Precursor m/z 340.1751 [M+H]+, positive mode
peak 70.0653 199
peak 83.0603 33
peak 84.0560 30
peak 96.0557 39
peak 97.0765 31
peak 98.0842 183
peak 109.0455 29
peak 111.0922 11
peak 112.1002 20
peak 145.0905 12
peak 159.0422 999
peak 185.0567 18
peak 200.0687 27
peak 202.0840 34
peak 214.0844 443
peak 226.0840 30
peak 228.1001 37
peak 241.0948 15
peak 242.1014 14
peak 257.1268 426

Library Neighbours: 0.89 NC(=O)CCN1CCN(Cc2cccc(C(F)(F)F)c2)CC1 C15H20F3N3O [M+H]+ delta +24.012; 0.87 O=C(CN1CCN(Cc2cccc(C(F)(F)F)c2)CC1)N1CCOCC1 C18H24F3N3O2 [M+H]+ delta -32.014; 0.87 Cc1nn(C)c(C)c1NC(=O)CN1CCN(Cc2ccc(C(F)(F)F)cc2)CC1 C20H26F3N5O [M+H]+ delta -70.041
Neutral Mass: 339.1671
Formula: C16H20F3N5
Precursor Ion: C16H21F3N5+
Fragments: 257.1268 C13H16F3N2+, 228.1001 C12H13F3N+, 214.0844 C11H11F3N+, 202.0840 C10H11F3N+, 159.0422 C8H6F3+, 98.0842 C5H10N2+, 96.0557 C4H6N3+, 70.0653 C4H8N+
Groups: tertiary amine, benzene ring, piperazine, trifluoromethyl
Smiles: Cn1nncc1CN1CCN(Cc2ccc(C(F)(F)F)cc2)CC1
Instrument: Bruker timsTOF Pro 2
Collision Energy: 40 eV
Ccs: 188.2
